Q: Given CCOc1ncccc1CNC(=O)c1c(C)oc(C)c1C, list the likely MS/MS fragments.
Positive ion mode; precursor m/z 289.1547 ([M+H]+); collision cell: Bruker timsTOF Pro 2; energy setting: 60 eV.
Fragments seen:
strong (>30%): 67.0544 80.0494 95.0494 108.0447 109.0652 137.0603
medium (5-30%): 78.0339 79.0543
